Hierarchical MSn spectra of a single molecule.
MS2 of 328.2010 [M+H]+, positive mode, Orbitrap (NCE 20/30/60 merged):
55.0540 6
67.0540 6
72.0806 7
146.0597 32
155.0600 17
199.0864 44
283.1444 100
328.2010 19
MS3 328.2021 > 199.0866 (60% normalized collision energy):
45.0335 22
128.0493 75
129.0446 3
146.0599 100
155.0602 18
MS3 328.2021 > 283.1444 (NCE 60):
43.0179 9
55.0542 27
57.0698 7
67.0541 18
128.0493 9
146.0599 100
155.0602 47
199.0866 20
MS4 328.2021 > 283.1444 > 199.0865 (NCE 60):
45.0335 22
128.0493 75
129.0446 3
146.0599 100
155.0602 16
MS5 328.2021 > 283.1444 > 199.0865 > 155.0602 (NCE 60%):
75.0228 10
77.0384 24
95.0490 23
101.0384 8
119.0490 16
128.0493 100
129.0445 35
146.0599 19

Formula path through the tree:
C19H26N3O2+ -(C7H15NO)-> C12H11N2O+
C19H26N3O2+ -(C2H7N)-> C17H19N2O2+ -(C5H8O)-> C12H11N2O+ -(C2H4O)-> C10H7N2+
FORMULA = C19H25N3O2
NAME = N-[2-(dimethylamino)ethyl]-N-(oxan-4-yl)quinoline-2-carboxamide
SMILES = CN(C)CCN(C(=O)c1ccc2ccccc2n1)C1CCOCC1
